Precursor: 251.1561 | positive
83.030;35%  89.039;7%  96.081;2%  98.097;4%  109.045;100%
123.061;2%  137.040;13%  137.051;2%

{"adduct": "[M+H]+", "neutral_mass": "250.1481", "formula": "C14H19FN2O", "fragments": "137.040 C8H6FO+, 109.045 C7H6F+, 98.097 C6H12N+", "smiles": "c1cc(C)c(F)cc1C(=O)NC1CNCCC1C", "instrument": "Bruker timsTOF Pro 2", "collision_energy": "60 eV", "ccs": "159.6"}
